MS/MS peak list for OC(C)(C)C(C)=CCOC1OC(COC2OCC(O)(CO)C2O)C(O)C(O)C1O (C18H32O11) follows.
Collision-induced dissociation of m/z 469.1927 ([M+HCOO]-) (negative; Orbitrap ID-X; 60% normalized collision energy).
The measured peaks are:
59.0135 [100]  71.0135 [50]  89.0241 [48]  99.0084 [31]  101.0241 [21]  73.0291 [20]  113.0242 [9]  85.0292 [7]
